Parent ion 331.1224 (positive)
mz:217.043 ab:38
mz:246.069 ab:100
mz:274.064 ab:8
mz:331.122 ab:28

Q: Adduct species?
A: [M+H]+
Q: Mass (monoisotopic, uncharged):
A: 330.1150
Q: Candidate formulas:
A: C16H18N4O2S (+0.2 ppm), C12H23FO7S (+0.8 ppm), C11H22O11 (-3.3 ppm); 33 CHNOPSFCl formulas within 5 ppm
Q: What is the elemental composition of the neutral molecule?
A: C16H18N4O2S
Q: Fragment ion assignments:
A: 274.064 C13H12N3O2S+, 246.069 C12H12N3OS+, 217.043 C11H9N2OS+
Q: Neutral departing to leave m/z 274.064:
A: C3H7N
Q: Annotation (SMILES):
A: C=CCNC(=O)CNC(=O)c1cccc(-n2ccnc2SC)c1
Q: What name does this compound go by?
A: 2-({3-[2-(methylsulfanyl)-1H-imidazol-1-yl]phenyl}formamido)-N-(prop-2-en-1-yl)acetamide
Q: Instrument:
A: Orbitrap ID-X
Q: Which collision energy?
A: NCE 30
